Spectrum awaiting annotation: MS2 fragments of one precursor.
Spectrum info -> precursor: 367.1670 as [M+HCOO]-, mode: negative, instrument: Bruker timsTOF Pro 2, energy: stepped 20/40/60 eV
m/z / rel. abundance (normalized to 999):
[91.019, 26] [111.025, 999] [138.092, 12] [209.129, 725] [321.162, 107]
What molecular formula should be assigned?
C17H23FN2O3
Any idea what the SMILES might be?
CCNC(=O)C1(NC(=O)CCOc2ccc(F)cc2)CCCC1
So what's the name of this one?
N-ethyl-1-[3-(4-fluorophenoxy)propanamido]cyclopentane-1-carboxamide
